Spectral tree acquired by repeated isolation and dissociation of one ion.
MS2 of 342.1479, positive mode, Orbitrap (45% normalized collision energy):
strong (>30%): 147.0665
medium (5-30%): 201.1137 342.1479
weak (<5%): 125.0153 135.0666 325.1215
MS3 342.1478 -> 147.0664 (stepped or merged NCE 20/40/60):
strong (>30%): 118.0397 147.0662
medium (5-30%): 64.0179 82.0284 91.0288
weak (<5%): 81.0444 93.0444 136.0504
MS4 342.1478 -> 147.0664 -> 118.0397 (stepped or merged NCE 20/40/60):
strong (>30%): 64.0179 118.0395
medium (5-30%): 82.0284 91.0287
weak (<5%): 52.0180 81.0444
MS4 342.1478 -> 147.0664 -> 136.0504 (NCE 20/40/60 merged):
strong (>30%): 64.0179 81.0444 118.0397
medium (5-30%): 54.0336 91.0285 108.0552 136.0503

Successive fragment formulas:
C18H21ClN5+ -(C11H14ClN)-> C7H7N4+ -(CH3N)-> C6H4N3+
What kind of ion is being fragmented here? [M+H]+. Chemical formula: C18H20ClN5. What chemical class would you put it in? Benzylpiperidines. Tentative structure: NC1(Cc2ccc(Cl)cc2)CCN(c2ncnc3[nH]ccc23)CC1.
